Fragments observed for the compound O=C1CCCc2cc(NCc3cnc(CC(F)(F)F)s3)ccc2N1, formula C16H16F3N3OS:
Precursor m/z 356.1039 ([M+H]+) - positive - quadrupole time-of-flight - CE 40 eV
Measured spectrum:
189.1031	12	C11H13N2O+
180.0098	37	C6H5F3NS+
176.0952	100	C10H12N2O+
168.0099	15	C5H5F3NS+
159.0924	5
158.0847	4
148.0035	8
147.0925	22
132.0817	10
131.0735	2	C9H9N+
121.0769	22
115.9972	4
CCS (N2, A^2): 205.6
